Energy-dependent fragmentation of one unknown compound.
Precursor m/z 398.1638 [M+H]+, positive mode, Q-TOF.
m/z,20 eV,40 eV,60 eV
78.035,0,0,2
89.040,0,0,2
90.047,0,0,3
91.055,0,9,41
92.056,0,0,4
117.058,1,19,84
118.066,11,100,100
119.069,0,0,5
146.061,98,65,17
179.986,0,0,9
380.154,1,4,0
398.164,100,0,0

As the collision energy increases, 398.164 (C22H25ClN3O2+) gives way to 118.066 (C8H8N+) as the dominant ion.
Annotated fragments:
146.061 C9H8NO+, 118.066 C8H8N+, 117.058 C8H7N+
Top-ranked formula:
C22H24ClN3O2
Can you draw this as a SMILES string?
CC1CCCCN1C(=O)c1ccc(NC(=O)C2(c3ccccn3)CC2)cc1Cl
Compound:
N-[3-chloro-4-(2-methylpiperidine-1-carbonyl)phenyl]-1-(pyridin-2-yl)cyclopropane-1-carboxamide
